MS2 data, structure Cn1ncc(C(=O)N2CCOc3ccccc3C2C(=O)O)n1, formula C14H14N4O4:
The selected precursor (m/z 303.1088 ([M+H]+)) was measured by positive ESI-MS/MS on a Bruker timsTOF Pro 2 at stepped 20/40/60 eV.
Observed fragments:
83.024 ; intensité 0.14 | 109.051 ; intensité 0.13 | 110.035 ; intensité 1.00 | 133.029 ; intensité 0.02 | 148.076 ; intensité 0.08 | 153.078 ; intensité 0.45 |
257.104 ; intensité 0.52
